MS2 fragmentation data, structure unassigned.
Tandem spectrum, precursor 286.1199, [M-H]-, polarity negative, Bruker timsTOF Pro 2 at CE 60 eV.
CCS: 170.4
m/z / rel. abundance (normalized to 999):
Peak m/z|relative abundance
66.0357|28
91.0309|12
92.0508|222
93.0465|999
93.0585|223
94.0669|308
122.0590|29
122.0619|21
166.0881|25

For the [M-H]- case the neutral comes to 286.1199 + 1.0073 = 287.1272 Da.
29 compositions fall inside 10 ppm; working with C15H17N3O3 (+0.6 ppm; RDBE 9).
Identify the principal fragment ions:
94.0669 C6H8N-, loss of C9H8N2O3
93.0585 C6H7N-, loss of C9H9N2O3
93.0465 C5H5N2-, loss of C10H11NO3
92.0508 C6H6N-, loss of C9H10N2O3
Fragment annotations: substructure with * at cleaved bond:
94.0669 *c1[nH]c(C)c(*)c1C
93.0585 *c1[nH]c(C)c(*)c1C
93.0465 *Nc1cccnc1
92.0508 *c1[nH]c(C)c(*)c1C
The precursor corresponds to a C15H17N3O3 species with structure CCOC(=O)c1c(C)[nH]c(C(=O)Nc2cccnc2)c1C.
